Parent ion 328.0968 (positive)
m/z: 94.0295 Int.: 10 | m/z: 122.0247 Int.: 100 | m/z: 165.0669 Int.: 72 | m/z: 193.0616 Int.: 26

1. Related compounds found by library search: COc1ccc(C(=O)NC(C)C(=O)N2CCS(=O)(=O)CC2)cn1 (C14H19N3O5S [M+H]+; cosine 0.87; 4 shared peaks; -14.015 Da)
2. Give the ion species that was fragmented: [M+H]+
3. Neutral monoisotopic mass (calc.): 327.0889
4. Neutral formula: C13H17N3O5S
5. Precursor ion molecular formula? C13H18N3O5S+
6. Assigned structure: CC(NC(=O)c1cccnc1O)C(=O)N1CCS(=O)(=O)CC1
7. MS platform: Bruker timsTOF Pro 2
8. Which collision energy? stepped 20/40/60 eV
9. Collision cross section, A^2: 176.1
